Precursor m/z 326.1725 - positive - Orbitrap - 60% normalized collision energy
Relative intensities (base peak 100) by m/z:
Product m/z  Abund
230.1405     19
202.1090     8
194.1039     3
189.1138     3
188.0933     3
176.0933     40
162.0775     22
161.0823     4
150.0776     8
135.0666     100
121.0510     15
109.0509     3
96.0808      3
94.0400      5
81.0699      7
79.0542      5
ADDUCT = [M+H]+
NEUTRAL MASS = 325.1651
PRECURSOR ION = C16H20N7O+
FRAGMENTS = 230.1405 C12H16N5+, 202.1090 C10H12N5+, 176.0933 C8H10N5+, 162.0775 C7H8N5+, 150.0776 C6H8N5+, 135.0666 C6H7N4+, 121.0510 C5H5N4+, 81.0699 C6H9+
FORMULA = C16H19N7O
RDBE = 11
GROUPS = aniline nitrogen, piperidine, pyrimidine
SMILES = Cc1nnc2c(N3CCCC(COc4ncccn4)C3)nccn12
